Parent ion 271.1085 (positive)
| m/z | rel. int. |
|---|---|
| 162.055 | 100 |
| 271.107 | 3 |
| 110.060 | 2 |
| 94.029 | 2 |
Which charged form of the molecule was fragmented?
[M+H]+
How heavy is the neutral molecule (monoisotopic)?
270.1004
What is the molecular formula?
C15H14N2O3
Main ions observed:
162.055 C9H8NO2+
Structure, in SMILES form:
Cc1oc(-c2ccco2)nc1Cn1cccc(C)c1=O
Which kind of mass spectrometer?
Bruker timsTOF Pro 2
Which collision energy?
20 eV
CCS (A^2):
158.7
